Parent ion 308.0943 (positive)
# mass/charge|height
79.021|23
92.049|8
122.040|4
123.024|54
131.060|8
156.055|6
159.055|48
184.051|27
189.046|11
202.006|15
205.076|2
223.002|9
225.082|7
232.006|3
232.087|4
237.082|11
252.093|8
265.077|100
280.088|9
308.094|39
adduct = [M+H]+
formula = C16H10FN5O
smiles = Fc1ccccc1-c1oncc1-c1nnnn1-c1ccccc1
instrument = Orbitrap ID-X
collision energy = 20% (normalized)
